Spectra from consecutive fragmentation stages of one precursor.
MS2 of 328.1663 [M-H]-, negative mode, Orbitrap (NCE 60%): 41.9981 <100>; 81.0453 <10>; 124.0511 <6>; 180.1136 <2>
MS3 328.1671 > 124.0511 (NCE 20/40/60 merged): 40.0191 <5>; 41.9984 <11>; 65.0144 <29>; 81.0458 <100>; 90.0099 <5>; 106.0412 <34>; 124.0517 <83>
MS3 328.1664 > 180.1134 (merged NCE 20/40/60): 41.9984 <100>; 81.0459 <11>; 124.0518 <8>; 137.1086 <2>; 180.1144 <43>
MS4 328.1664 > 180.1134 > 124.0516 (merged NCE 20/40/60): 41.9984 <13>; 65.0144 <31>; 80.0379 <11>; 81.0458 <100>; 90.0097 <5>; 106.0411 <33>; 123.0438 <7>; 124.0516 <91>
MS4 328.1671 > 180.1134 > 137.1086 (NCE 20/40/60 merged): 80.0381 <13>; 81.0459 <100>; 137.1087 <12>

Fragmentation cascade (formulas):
C18H22N3O3- -(C13H16O2)-> C5H6N3O-
C18H22N3O3- -(C9H8O2)-> C9H14N3O- -(C4H8)-> C5H6N3O-
C18H22N3O3- -(C9H8O2)-> C9H14N3O- -(CHNO)-> C8H13N2-
{"formula": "C18H23N3O3", "smiles": "Cc1c(C(=O)NCC(C(=O)O)c2ccccc2)cnn1C(C)(C)C", "name": "3-[(1-tert-butyl-5-methyl-1H-pyrazol-4-yl)formamido]-2-phenylpropanoic acid"}
